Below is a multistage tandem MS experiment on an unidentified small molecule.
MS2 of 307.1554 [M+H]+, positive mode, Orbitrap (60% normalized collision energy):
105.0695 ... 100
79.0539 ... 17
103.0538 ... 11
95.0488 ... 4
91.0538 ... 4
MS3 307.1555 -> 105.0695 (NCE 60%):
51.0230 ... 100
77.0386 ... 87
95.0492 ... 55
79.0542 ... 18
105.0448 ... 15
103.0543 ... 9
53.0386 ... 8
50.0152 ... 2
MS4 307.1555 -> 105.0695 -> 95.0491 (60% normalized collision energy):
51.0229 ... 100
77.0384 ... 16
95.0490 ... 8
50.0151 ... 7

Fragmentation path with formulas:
C18H19N4O+ -(C10H10N4O)-> C8H9+
Q: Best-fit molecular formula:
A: C18H18N4O
Q: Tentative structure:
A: O=c1nc(NCCc2ccccc2)[nH]nc1Cc1ccccc1
Q: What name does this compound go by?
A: 6-benzyl-3-(phenethylamino)-1,2,4-triazin-5(4H)-one
